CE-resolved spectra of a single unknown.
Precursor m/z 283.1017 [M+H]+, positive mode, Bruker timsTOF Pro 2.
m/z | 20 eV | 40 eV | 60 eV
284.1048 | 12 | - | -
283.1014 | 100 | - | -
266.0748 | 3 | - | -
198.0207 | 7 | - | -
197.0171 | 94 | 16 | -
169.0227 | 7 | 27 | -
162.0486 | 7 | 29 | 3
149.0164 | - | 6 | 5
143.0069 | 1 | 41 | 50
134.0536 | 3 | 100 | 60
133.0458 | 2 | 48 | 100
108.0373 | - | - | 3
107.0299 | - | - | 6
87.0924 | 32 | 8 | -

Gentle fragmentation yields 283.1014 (C14H17ClFN2O+) as the main ion, while stronger fragmentation makes 133.0458 (C9H6F+) the main ion.
Assigned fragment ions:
197.0171 C10H7ClFO+, 169.0227 C9H7ClF+, 143.0069 C7H5ClF+, 134.0536 C9H7F+, 133.0458 C9H6F+, 87.0924 C4H11N2+
What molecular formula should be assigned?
C14H16ClFN2O
Putative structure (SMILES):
NC1CCN(C(=O)C2CC2c2c(F)cccc2Cl)C1
